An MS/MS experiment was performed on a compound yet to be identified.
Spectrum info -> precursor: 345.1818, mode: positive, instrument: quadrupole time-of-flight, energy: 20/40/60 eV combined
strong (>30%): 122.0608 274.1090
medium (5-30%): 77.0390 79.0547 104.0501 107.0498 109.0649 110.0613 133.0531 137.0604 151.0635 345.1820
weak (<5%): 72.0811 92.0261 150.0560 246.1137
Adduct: [M+H]+
Neutral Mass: 344.1736
Precursor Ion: C19H25N2O4+
Fragments: 274.1090 C15H16NO4+; 137.0604 C8H9O2+; 122.0608 C7H8NO+
Neutral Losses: C4H9N (pyrrolidine) to 274.1090
Diagnostic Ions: 77.0390 = phenyl
Formula: C19H24N2O4
Rdbe: 9
Groups: amide, methoxy, tertiary amine, benzene ring, pyrrolidine, furan
Smiles: COc1ccc(OCC(=O)NCC(c2ccco2)N2CCCC2)cc1
Name: N-[2-(furan-2-yl)-2-(pyrrolidin-1-yl)ethyl]-2-(4-methoxyphenoxy)acetamide
